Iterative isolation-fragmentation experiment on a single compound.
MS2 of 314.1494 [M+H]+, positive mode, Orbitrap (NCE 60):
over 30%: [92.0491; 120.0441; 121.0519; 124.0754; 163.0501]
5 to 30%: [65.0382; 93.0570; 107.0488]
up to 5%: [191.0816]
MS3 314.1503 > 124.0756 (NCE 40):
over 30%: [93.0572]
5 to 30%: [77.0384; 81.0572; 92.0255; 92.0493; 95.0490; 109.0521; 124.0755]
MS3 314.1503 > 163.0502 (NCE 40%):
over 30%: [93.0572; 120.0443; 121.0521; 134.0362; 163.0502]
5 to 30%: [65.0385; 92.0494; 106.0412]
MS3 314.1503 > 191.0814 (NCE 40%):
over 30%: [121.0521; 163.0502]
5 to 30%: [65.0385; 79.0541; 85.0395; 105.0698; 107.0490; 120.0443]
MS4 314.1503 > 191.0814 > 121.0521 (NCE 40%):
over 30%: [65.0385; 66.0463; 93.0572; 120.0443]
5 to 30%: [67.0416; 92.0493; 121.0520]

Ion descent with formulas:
C17H20N3O3+ -(C10H10N2O2)-> C7H10NO+
C17H20N3O3+ -(C9H13NO)-> C8H7N2O2+
C17H20N3O3+ -(C7H9NO)-> C10H11N2O2+ -(C3H4NO)-> C7H7NO+
formula: C17H19N3O3
smiles: CCOc1ccccc1C=NNC(=O)Nc1ccc(OC)cc1
